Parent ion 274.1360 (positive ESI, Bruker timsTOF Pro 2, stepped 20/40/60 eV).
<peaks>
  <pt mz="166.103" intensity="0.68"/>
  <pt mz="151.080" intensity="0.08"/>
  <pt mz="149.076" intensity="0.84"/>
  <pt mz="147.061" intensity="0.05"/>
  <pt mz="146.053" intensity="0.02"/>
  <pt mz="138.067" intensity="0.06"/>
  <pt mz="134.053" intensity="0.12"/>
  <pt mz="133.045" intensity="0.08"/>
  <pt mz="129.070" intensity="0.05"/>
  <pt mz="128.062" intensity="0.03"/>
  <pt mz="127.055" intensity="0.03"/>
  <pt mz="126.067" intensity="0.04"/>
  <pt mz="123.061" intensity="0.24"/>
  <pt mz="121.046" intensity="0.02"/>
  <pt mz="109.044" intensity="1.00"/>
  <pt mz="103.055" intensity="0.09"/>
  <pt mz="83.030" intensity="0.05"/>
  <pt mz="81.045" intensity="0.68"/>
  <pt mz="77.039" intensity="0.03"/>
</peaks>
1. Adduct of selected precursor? [M+H]+
2. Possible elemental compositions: C17H20ClN (+1.1 ppm), C13H21FNO2P (-2.5 ppm), C15H16FN3O (+3.6 ppm), C15H19N3S (-4.6 ppm); 15 CHNOPSFCl formulas within 10 ppm
3. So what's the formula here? C15H16FN3O
4. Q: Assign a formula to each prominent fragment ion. 166.103 C10H13FN+, 151.080 C9H10FN+, 149.076 C10H10F+, 134.053 C9H7F+, 133.045 C9H6F+, 123.061 C8H8F+, 109.044 C7H6F+, 103.055 C8H7+
5. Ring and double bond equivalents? 9
6. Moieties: amide, benzene ring, pyrazole, aryl fluoride
7. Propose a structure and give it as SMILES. CC1(c2ccc(F)cc2)CC1NC(=O)Cc1ccn[nH]1
